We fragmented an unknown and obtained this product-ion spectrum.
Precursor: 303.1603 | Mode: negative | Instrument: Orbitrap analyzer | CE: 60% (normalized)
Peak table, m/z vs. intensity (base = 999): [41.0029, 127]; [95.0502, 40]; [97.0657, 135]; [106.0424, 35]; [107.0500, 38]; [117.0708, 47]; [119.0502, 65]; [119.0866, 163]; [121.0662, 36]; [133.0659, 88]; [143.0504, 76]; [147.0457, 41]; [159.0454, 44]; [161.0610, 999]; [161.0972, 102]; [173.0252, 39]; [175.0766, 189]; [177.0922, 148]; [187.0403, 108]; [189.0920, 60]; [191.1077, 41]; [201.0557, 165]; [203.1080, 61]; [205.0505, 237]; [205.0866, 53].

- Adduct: [M-H]-
- Predicted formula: C18H24O4
- What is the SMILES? C(C)CCc1c(O)cc2c(c1O)C(=O)OC(CCC=CC)C2
- Identified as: (R)-7-butyl-6,8-dihydroxy-3-[(3E)-pent-3-en-1-yl]-3,4-dihydroisochromen-1-one
